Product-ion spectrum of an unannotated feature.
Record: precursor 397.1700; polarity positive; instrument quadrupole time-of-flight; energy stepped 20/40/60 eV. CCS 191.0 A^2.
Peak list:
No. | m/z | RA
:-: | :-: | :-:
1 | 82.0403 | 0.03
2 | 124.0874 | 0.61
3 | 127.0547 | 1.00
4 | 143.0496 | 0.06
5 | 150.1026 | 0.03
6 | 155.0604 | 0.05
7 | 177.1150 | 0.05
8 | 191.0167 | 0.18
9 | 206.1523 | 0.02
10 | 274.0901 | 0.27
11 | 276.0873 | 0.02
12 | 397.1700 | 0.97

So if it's [M+H]+, the molecule itself is 397.1700 - 1.0073 = 396.1627 Da.
We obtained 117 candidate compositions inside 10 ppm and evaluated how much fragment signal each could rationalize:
C18H25FN4O3S -1.1 ppm, 100%
C19H18F2N8 +1.2 ppm, 100%
C21H24N4O2S +1.8 ppm, 100%
Both C21H24N4O2S and C19H18F2N8 account for the product ions equally. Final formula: C21H24N4O2S (+1.8 ppm, RDBE 12).
Which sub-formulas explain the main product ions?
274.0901 C15H16NO2S+, loss of C6H9N3
191.0167 C10H7O2S+, loss of C11H18N4
177.1150 C9H13N4+, loss of C12H12O2S
127.0547 C10H7+, loss of C11H18N4O2S
124.0874 C6H10N3+, loss of C15H15NO2S
Annotation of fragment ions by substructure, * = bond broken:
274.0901 *C1CCCCN1S(=O)(=O)c1cccc2ccccc12
191.0167 *S(=O)(=O)c1cccc2ccccc12
127.0547 *c1cccc2ccccc12
124.0874 *c1nnc2n1CCCC2
It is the C21H24N4O2S compound drawn as O=S(=O)(c1cccc2ccccc12)N1CCCCC1c1nnc2n1CCCC2.
